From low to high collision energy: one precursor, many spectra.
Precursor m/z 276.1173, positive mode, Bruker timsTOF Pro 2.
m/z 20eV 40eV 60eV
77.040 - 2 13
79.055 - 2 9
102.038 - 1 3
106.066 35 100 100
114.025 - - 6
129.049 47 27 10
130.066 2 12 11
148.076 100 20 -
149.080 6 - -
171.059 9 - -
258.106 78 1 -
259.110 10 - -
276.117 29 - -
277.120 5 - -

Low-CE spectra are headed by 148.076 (C9H10NO+); high-CE spectra are headed by 106.066 (C7H8N+).
What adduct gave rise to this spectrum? [M+H]+. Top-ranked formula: C14H17N3OS. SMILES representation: CCc1cnc(NCc2ccccc2NC(C)=O)s1.
